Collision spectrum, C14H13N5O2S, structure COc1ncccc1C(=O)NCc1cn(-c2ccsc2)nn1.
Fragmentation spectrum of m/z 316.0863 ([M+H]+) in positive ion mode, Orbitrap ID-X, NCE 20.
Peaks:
109.0105	17
135.0551	3
136.0215	80
136.0392	100
153.0657	22
154.0320	16
189.0659	22
316.0862	47
